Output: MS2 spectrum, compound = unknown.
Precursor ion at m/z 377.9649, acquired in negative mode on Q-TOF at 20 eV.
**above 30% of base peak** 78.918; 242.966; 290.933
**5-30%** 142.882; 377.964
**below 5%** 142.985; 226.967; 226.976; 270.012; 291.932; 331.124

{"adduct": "[M-H]-", "formula": "C12H14BrNO6S", "smiles": "c1c(C(=O)OCC)ccc(S(=O)(=O)N(C)CC(=O)O)c1Br"}
